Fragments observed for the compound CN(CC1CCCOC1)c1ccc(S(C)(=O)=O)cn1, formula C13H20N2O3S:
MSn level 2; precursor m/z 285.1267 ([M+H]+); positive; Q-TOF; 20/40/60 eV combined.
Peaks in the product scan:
> 30 % | 285.127 199.054
5–30 % | 120.068 147.092 206.142
≤ 5 % | 119.060 201.051 108.068
Collision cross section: 166.6
